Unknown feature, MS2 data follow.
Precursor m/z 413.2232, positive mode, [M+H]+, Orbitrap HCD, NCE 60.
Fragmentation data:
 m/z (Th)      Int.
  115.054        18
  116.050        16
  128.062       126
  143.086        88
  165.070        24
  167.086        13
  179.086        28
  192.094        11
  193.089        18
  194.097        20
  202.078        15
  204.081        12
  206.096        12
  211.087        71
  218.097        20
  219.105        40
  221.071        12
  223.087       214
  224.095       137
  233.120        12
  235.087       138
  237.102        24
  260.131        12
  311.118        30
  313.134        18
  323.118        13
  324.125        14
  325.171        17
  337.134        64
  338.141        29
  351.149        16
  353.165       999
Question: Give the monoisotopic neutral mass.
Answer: 412.2151
Question: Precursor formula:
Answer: C27H29N2O2+
Question: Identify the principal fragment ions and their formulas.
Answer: 353.165 C24H21N2O+, 235.087 C15H11N2O+, 211.087 C13H11N2O+, 143.086 C11H11+, 128.062 C10H8+
Question: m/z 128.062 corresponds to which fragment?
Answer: C10H8+
Question: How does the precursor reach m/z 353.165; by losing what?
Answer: C3H8O
Question: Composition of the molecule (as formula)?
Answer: C27H28N2O2
Question: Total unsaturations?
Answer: 15
Question: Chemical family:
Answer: Benzimidazoles / Phenylbenzimidazoles
Question: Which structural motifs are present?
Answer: alcohol; benzene ring; imidazole
Question: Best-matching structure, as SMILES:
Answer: CC(C)Oc1ccc(-n2cnc3cc(C=Cc4ccc(C(C)(C)O)cc4)ccc32)cc1
Question: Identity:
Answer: (E)-LHF-535
